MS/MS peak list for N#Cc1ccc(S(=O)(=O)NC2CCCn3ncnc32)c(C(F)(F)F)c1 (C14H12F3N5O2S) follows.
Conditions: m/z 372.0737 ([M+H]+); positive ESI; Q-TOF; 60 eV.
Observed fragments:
+++ (above 30% of base peak): m/z 122.0722
++ (5-30%): m/z 68.0500 [C4H6N+], 95.0614, 109.0521, 170.0208 [C8H3F3N+]
+ (below 5%): m/z 69.0450, 78.0342, 83.0481, 110.0594, 110.0719, 120.0569, 137.0835
Ion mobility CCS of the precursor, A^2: 178.2
